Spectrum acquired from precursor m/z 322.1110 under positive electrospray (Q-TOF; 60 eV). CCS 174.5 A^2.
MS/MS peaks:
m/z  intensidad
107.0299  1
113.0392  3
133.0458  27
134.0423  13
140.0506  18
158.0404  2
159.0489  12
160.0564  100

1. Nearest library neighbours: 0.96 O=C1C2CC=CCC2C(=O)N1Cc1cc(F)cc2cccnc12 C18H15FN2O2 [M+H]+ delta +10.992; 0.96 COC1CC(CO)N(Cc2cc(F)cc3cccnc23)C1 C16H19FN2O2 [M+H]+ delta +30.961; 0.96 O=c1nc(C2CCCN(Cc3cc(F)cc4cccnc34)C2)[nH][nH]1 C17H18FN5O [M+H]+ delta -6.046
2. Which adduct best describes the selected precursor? [M+H]+
3. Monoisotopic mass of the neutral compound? 321.1026
4. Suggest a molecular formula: C17H12FN5O
5. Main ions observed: 160.0564 C10H7FN+; 159.0489 C10H6FN+
6. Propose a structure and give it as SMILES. Fc1cc(CNc2nnc(-c3ccncc3)o2)c2ncccc2c1
